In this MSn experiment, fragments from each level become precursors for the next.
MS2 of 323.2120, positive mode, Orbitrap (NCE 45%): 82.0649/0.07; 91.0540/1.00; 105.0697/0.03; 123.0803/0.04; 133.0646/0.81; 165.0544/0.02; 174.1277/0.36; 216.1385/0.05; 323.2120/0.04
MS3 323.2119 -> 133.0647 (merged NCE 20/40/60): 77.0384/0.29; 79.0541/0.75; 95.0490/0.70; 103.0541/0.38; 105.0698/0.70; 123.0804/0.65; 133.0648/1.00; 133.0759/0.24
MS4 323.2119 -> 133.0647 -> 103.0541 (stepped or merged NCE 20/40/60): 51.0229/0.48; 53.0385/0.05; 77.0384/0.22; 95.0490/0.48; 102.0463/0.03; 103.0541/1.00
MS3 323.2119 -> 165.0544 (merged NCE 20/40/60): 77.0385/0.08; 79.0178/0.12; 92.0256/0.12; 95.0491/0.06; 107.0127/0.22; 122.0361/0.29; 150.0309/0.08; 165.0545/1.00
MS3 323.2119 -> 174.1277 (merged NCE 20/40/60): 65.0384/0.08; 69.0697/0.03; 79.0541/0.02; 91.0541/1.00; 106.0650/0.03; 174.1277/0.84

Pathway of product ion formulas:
C21H27N2O+ -(C12H18N2)-> C9H9O+ -(CH2O)-> C8H7+
C21H27N2O+ -(C9H11NO)-> C12H16N+
- PRECURSOR_TYPE: [M+H]+
- What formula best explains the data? C21H26N2O
- SMILES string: Cc1cc(C)cc(C(=O)NC2CCN(Cc3ccccc3)CC2)c1
